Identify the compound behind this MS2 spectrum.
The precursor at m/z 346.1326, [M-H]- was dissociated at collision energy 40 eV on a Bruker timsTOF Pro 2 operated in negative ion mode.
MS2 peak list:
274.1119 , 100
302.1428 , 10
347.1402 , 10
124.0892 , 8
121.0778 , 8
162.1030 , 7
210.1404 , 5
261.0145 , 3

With [M-H]- as the ion type, we get M = 346.1326 + 1.0073 = 347.1399.
Formula: C18H22ClN3O2, -0.5 ppm, RDBE 9 (one of 64 candidates at 10 ppm).
Assign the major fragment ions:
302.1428 C17H21ClN3-, loss of carbon dioxide (CO2)
274.1119 C15H17ClN3-, loss of C3H4O2
162.1030 C9H12N3-, loss of C9H9ClO2
121.0778 C7H9N2-, loss of C11H12ClNO2
Putative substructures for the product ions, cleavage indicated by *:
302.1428 *c1cccc(Cl)c1CN1CCC(c2cnn(CC)c2)CC1
274.1119 *c1cccc(Cl)c1CN1CCC(c2cnn(*)c2)CC1
Correct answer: CCn1cc(C2CCN(Cc3c(Cl)cccc3C(=O)O)CC2)cn1 with formula C18H22ClN3O2
